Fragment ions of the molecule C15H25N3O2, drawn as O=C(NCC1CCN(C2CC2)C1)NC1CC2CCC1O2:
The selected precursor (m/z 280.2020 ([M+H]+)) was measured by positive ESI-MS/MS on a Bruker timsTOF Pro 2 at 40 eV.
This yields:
mz	RA	annotation
70.065	7	C4H8N+
82.065	4	C5H8N+
112.113	5	C7H14N+
122.097	16	C8H12N+
124.113	12	C8H14N+
125.072	16	C6H9N2O+
167.119	100	C9H15N2O+
CCS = 165.5
